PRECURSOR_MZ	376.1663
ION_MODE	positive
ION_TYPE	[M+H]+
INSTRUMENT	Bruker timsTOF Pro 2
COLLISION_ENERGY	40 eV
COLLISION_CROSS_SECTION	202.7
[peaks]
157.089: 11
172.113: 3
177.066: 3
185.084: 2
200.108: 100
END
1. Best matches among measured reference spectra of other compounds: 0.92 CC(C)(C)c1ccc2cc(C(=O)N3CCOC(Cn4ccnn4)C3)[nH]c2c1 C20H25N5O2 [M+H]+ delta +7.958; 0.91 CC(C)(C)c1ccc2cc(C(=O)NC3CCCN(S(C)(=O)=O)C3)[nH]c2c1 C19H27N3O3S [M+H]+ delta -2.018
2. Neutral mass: 375.1583
3. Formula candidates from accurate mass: C15H26F4NO3P (+1.0 ppm), C22H21N3O3 (+2.0 ppm), C13H26N7O2PS (-4.3 ppm); 85 CHNOPSFCl formulas within 10 ppm
4. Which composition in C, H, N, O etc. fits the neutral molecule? C22H21N3O3
5. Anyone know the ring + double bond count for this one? 14
6. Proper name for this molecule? {4-oxo-4H-pyrido[1,2-a]pyrimidin-2-yl}methyl 6-tert-butyl-1H-indole-2-carboxylate
7. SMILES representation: CC(C)(C)c1ccc2cc(C(=O)OCc3cc(=O)n4ccccc4n3)[nH]c2c1
